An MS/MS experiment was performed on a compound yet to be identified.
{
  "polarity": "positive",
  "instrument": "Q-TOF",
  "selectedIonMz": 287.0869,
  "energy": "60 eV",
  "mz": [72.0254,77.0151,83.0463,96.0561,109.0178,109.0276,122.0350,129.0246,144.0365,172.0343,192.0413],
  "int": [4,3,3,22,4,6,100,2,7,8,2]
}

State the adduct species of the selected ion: [M+H]+. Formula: C10H9F3N6O. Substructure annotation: urea, pyrazole, trifluoromethyl. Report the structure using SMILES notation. O=C(Nc1cccnn1)Nc1ccn(CC(F)(F)F)n1.
